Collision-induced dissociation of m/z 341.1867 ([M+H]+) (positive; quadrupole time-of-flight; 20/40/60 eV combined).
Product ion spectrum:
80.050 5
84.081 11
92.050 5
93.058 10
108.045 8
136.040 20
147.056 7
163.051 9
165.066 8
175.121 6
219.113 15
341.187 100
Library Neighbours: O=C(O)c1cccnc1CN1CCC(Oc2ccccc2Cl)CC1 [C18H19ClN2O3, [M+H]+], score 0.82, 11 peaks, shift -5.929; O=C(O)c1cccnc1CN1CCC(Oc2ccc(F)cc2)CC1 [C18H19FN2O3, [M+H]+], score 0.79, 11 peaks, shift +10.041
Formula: C20H24N2O3
Diagnostic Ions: 84.081 = tetrahydropyridinium (piperidine type)
Smiles: c1(C)ccc(C)cc1OC1CCN(Cc2ncccc2C(=O)O)CC1
